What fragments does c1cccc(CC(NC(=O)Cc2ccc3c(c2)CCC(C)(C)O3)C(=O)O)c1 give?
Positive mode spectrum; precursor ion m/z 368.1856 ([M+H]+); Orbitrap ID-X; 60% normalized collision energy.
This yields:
[81.0697] 21 | [91.0542] 65 = C7H7+ | [93.0698] 21 = C7H9+ | [103.0542] 61 = C8H7+
[105.0698] 34 = C8H9+ | [107.0491] 23 = C7H7O+ | [117.0699] 39 = C9H9+ | [119.0491] 99 = C8H7O+
[119.0856] 22 = C9H11+ | [120.0808] 1000 = C8H10N+ | [121.0648] 75 = C8H9O+ | [131.0491] 22 = C9H7O+
[133.0649] 332 = C9H9O+ | [135.0441] 85 = C8H7O2+ | [137.0598] 44 | [142.0778] 30 = C11H10+
[157.1012] 312 = C12H13+ | [175.1119] 868 = C12H15O+
